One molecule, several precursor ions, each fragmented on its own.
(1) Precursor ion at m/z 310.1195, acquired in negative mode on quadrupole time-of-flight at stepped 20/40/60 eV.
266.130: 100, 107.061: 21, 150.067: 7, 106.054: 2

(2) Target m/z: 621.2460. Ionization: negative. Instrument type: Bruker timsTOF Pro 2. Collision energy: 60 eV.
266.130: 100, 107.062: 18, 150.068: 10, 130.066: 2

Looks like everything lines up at 311.1268 from 310.1195 as [M-H]-, 311.1266 from 621.2460 as [2M-H]- neutral.
What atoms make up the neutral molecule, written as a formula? C17H17N3O3
List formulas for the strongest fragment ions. from the [M-H]- precursor, 266.130 C16H16N3O-, 150.067 C7H8N3O-, 107.061 C6H7N2-
Structure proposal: O=C(NC1CC(C(=O)O)c2ccccc21)c1c[nH]c(C2CC2)n1
